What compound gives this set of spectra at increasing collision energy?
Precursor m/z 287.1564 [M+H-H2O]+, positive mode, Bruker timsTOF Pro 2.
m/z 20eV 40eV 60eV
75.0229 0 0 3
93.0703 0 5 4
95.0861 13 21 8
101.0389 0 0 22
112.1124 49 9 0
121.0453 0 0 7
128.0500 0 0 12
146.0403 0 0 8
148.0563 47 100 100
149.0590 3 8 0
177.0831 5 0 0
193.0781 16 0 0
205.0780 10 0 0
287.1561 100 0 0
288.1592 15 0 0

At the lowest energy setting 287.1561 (C17H20FN2O+) is the base peak; at the highest, 148.0563 (C9H7FN+) is.
1. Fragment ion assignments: 205.0780 C11H10FN2O+; 193.0781 C10H10FN2O+; 148.0563 C9H7FN+; 128.0500 C9H6N+; 112.1124 C7H14N+; 101.0389 C8H5+; 95.0861 C7H11+
2. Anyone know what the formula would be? C17H21FN2O2
3. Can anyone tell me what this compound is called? 2-(5-fluoro-1H-indol-3-yl)-N-[(1-hydroxycyclohexyl)methyl]acetamide
4. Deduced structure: O=C(Cc1c[nH]c2ccc(F)cc12)NCC1(O)CCCCC1
